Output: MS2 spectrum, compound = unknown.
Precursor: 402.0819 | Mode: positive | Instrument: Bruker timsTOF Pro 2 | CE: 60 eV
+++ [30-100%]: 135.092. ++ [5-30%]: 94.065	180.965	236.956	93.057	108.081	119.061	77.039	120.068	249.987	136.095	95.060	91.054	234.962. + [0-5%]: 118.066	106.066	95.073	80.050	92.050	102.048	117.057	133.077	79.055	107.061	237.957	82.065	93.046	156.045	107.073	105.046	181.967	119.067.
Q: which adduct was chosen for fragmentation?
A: [M+H]+
Q: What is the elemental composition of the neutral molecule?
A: C19H20BrN3O2
Q: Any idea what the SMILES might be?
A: Cc1cc(Br)cc2cc(C(=O)N(C)C3CCCc4c3cnn4C)oc12
Q: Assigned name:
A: 5-bromo-N,7-dimethyl-N-(1-methyl-4,5,6,7-tetrahydro-1H-indazol-4-yl)-1-benzofuran-2-carboxamide
